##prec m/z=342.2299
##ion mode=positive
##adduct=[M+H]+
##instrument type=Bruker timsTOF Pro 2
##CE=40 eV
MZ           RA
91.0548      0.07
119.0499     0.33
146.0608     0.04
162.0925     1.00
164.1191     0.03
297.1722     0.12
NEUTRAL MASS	341.2216
FORMULA	C19H27N5O
DIAGNOSTIC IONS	91.0548 = benzyl/tropylium
SMILES	CCc1nc(C2CCN(C(=O)c3ccccc3CN(C)C)CC2)n[nH]1
